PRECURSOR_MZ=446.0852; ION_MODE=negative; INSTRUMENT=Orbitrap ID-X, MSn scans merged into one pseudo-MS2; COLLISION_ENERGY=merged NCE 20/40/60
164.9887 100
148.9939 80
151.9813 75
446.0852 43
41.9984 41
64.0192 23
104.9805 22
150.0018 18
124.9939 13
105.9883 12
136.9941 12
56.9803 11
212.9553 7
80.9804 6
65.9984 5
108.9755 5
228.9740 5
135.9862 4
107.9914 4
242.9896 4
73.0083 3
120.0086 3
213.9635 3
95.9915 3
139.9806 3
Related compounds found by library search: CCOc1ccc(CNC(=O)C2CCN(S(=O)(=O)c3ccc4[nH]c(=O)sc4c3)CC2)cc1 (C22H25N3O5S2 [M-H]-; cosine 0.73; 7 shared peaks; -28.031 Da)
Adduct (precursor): [M-H]-
Possible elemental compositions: C20H21N3O5S2 (+0.5 ppm), C16H24ClF2NO7S (-1.2 ppm), C21H14FN7O2S (+2.5 ppm), C19H16F2N5O4P (+3.8 ppm), C13H18N7O9P (+4.7 ppm); 147 CHNOPSFCl formulas within 5 ppm
Which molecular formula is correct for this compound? C20H21N3O5S2
Label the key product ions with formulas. 242.9896 C8H7N2O3S2-; 228.9740 C7H5N2O3S2-; 212.9553 C7H3NO3S2-; 150.0018 C7H4NOS-; 148.9939 C7H3NOS-; 73.0083 C6H-; 64.0192 C4H2N-; 41.9984 CNO-
What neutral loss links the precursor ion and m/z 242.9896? C12H13NO2
What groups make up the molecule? amide; methoxy; sulfonamide; benzene ring; piperidine; thiazole
Structure, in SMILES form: COc1cccc(NC(=O)C2CCN(S(=O)(=O)c3ccc4[nH]c(=O)sc4c3)CC2)c1
